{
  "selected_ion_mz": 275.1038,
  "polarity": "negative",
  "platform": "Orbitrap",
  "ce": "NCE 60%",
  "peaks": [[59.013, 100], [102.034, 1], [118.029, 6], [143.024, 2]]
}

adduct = [M-H]-
neutral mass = 276.1110
candidate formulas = C14H16N2O4 (+0.3 ppm), C12H18F2N2OS (+1.0 ppm), C10H20F3O3P (+3.1 ppm); 13 CHNOPSFCl formulas within 5 ppm
formula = C14H16N2O4
precursor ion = C14H15N2O4-
class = Organoheterocyclic compounds > Benzopyrans > 1-benzopyrans
smiles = CC(=O)N(O)C1c2cc(C#N)ccc2OC(C)(C)C1O
